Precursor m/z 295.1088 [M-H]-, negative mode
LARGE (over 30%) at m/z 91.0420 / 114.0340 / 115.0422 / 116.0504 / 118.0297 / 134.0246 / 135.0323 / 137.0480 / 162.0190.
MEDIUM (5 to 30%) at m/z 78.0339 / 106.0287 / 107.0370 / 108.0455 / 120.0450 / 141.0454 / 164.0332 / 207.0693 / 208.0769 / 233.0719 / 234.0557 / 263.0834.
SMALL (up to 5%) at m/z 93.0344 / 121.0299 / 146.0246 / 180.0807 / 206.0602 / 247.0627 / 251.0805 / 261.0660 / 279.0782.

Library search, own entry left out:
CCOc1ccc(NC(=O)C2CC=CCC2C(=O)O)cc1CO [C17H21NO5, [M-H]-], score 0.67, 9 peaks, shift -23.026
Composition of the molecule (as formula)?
C17H16N2O3
Output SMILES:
COc1ccc(NC(=O)c2cccc3cc[nH]c23)cc1CO
Instrument:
Bruker timsTOF Pro 2
CE:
60 eV
Collision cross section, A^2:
184.8
